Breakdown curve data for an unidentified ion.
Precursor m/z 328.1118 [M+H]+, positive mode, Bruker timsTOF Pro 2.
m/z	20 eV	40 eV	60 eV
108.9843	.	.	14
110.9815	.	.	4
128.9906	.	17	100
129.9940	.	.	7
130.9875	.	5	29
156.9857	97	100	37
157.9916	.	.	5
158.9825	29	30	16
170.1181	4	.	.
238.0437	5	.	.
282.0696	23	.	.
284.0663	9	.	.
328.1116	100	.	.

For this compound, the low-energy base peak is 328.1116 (C16H20ClFNO3+) and the high-energy base peak is 128.9906 (C6H3ClF+).
Major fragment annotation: 282.0696 C14H14ClFNO2+; 156.9857 C7H3ClFO+; 128.9906 C6H3ClF+; 108.9843 C6H2Cl+
Molecular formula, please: C16H19ClFNO3
Which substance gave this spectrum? ethyl 2-[1-(3-chloro-4-fluorobenzoyl)piperidin-4-yl]acetate
Tentative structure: CCOC(=O)CC1CCN(C(=O)c2ccc(F)c(Cl)c2)CC1
